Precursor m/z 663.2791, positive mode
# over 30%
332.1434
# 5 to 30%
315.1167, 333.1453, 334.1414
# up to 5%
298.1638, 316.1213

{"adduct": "[2M+H]+", "formula": "C17H21N3O2S", "instrument": "Bruker timsTOF Pro 2", "collision_energy": "20 eV", "ccs": "249.0"}
